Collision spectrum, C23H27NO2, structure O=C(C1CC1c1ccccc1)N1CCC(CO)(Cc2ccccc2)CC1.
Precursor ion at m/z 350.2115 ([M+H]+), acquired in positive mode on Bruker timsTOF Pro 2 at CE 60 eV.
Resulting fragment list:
+++, above 30% of base peak at m/z 127.055 [C10H7+] 115.055 [C9H7+] 117.070 [C9H9+] 91.055 [C7H7+].
++, 5-30% at m/z 145.065 [C10H9O+].
+, below 5% at m/z 126.047 [C10H6+] 129.070 [C10H9+] 77.039 [C6H5+].
